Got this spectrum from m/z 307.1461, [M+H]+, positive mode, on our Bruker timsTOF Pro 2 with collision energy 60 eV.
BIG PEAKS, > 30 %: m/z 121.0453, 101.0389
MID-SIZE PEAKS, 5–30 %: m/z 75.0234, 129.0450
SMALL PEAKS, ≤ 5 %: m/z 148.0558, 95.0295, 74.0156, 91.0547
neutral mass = 306.1380
precursor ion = C16H20FN2O3+
fragments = 148.0558 C9H7FN+, 129.0450 C8H5N2+, 95.0295 C6H4F+, 75.0234 C6H3+
formula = C16H19FN2O3
rdbe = 8
groups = methoxy, tertiary amine, benzene ring, morpholine, aryl fluoride
name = 4-{[2-(4-fluorophenyl)-1,3-oxazol-4-yl]methyl}-2-(methoxymethyl)morpholine
smiles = COCC1CN(Cc2coc(-c3ccc(F)cc3)n2)CCO1
